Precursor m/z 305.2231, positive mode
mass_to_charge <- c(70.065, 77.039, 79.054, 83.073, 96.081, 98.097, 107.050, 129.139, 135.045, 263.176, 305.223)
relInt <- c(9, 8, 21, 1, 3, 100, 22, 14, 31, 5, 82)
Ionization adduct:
[M+H]+
Candidate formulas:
C18H28N2O2 (+2.5 ppm), C16H33O3P (-3.0 ppm), C17H33ClO2 (-3.6 ppm), C11H25FN8O (+7.5 ppm), C15H32N2O2S (-8.6 ppm); 9 CHNOPSFCl formulas within 10 ppm
What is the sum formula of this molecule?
C18H28N2O2
Main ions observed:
263.176 C15H23N2O2+, 135.045 C8H7O2+, 129.139 C7H17N2+, 107.050 C7H7O+, 98.097 C6H12N+, 79.054 C6H7+, 77.039 C6H5+, 70.065 C4H8N+
Which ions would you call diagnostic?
77.039 = phenyl
Which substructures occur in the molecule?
amide, tertiary amine, benzene ring, piperidine
Elucidated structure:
CC(C)Oc1ccccc1CC(=O)N(C)C1CCN(C)CC1
MS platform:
Bruker timsTOF Pro 2
CE:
stepped 20/40/60 eV
CCS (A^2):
174.6
